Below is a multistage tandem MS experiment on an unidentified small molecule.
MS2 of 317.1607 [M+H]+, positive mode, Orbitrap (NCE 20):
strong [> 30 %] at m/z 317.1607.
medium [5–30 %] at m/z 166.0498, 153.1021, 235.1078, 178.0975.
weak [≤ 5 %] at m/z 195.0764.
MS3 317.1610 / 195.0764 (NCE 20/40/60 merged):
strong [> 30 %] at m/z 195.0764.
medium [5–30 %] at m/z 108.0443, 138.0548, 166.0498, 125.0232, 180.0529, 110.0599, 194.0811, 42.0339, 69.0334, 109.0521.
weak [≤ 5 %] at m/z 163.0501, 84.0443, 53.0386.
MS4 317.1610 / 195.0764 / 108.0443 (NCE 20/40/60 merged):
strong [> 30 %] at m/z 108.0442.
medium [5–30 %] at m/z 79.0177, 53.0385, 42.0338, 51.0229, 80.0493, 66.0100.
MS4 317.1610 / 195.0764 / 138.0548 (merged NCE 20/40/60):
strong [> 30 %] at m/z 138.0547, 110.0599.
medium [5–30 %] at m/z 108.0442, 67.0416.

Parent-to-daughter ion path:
C16H21N4O3+, minus C7H10N2 gives C9H11N2O3+, minus C3H5NO2 gives C6H6NO+
C16H21N4O3+, minus C7H10N2 gives C9H11N2O3+, minus C2H3NO gives C7H8NO2+
- Predicted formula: C16H20N4O3
- Structure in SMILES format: COc1cc(=O)n(C)cc1C(=O)N1CC(Cn2cc(C)cn2)C1
